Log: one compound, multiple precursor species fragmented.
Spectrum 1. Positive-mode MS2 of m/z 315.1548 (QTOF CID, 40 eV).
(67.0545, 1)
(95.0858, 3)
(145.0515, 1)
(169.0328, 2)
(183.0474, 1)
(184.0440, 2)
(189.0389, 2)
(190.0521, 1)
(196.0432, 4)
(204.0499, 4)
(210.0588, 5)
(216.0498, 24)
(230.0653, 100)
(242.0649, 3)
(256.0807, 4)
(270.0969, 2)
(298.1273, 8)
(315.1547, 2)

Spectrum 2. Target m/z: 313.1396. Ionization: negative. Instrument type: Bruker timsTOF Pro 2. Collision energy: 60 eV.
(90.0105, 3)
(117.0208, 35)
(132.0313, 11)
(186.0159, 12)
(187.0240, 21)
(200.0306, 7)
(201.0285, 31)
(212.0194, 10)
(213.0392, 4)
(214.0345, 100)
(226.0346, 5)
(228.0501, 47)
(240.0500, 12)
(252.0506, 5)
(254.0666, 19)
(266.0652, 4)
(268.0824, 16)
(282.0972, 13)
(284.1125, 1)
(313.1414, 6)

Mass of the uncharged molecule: 314.1475 from 315.1548 as [M+H]+, 314.1469 from 313.1396 as [M-H]-.
{"formula": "C13H17F3N6", "fragments": "from the [M+H]+ precursor, 298.1273 C13H15F3N5+; 256.0807 C10H9F3N5+; 230.0653 C8H7F3N5+; 216.0498 C7H5F3N5+; 210.0588 C8H6F2N5+", "smiles": "FC(F)(F)c1nc(N2CCC(C)C(CN)C2)c2nc[nH]c2n1"}
